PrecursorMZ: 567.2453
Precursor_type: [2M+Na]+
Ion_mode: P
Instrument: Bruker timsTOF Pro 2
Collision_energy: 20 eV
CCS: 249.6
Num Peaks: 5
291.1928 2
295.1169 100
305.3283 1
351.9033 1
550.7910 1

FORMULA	C14H16N4O2
FRAGMENTS	295.1169 C14H16N4NaO2+
